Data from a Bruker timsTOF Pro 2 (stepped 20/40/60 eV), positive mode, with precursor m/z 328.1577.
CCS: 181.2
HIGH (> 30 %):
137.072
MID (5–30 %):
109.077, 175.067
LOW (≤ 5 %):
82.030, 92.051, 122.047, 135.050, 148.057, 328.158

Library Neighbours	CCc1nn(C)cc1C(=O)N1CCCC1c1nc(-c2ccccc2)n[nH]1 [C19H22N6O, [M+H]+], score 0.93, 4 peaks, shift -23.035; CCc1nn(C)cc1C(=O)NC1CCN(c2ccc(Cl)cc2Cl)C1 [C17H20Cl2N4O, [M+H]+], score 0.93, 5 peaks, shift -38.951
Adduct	[M+H]+
Formula	C17H18FN5O
Smiles	CCc1nn(C)cc1C(=O)NCc1ccn(-c2ccc(F)cc2)n1
